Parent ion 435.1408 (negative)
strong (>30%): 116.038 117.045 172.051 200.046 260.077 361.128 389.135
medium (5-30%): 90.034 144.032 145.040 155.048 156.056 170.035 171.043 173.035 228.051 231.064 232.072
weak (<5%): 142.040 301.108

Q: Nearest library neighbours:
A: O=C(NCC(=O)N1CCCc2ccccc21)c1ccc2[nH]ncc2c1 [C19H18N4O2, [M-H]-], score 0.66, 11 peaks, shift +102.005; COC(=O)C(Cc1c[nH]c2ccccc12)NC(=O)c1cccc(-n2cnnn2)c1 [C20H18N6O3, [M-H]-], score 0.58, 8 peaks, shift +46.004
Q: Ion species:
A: [M+HCOO]-
Q: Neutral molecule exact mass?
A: 390.1440
Q: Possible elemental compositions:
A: C17H24F2N2O4S (+0.3 ppm), C20H21ClF2N4 (+0.8 ppm), C15H26F4N2OS2 (+0.8 ppm), C15H19ClN10O (-1.5 ppm), C20H18N6O3 (-3.7 ppm); 71 CHNOPSFCl formulas within 5 ppm
Q: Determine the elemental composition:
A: C20H18N6O3
Q: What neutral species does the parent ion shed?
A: CH2O2 (formic acid from the adduct) to 389.135
Q: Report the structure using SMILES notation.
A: COC(=O)C(Cc1c[nH]c2ccccc12)NC(=O)c1ccc(-n2cnnn2)cc1
Q: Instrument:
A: Orbitrap ID-X, MSn scans merged into one pseudo-MS2
Q: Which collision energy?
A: merged NCE 15/20/40/60
